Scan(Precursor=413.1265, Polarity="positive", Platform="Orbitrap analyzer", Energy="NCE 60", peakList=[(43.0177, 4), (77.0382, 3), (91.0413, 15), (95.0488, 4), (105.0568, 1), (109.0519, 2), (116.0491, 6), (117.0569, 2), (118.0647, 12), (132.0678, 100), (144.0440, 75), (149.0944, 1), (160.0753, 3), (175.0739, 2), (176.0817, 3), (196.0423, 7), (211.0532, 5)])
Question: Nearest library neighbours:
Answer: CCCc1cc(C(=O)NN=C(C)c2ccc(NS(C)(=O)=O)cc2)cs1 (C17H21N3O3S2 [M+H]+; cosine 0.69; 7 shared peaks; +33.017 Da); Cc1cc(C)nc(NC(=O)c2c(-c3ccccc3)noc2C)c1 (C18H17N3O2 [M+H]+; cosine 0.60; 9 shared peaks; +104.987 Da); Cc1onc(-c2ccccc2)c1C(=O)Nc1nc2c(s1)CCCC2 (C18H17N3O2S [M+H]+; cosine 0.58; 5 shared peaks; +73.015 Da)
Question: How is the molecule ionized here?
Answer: [M+H]+
Question: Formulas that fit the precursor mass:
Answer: C17H22Cl2N6O2 (+2.7 ppm), C20H20N4O4S (-3.2 ppm), C18H14F2N8O2 (-3.8 ppm), C13H25F4N2O4PS (-4.0 ppm); 100 CHNOPSFCl formulas within 5 ppm
Question: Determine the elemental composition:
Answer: C20H20N4O4S
Question: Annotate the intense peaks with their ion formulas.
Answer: 196.0423 C9H10NO2S+, 132.0678 C8H8N2+, 118.0647 C8H8N+, 116.0491 C8H6N+, 91.0413 C6H5N+
Question: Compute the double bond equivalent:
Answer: 13
Question: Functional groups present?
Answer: amide; aniline nitrogen; sulfonamide; benzene ring
Question: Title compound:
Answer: N-(4-{N-[(5-methyl-3-phenyl-4-isoxazolyl)carbonyl]ethanehydrazonoyl}phenyl)methanesulfonamide
Question: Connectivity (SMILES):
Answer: CC(=NNC(=O)c1c(-c2ccccc2)noc1C)c1ccc(NS(C)(=O)=O)cc1
